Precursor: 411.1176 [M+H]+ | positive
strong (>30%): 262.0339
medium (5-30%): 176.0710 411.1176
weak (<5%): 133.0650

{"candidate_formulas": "C22H19FN2O3S (+0.7 ppm), C12H14F4N8O4 (+7.1 ppm), C11H17ClF2N10O3 (-9.4 ppm); 226 CHNOPSFCl formulas within 10 ppm", "formula": "C22H19FN2O3S", "smiles": "Cc1cc(NC(=O)c2cccc(F)c2)sc1C(=O)N1CCOc2ccccc2C1", "instrument": "Bruker timsTOF Pro 2", "collision_energy": "20 eV", "ccs": "200.6"}
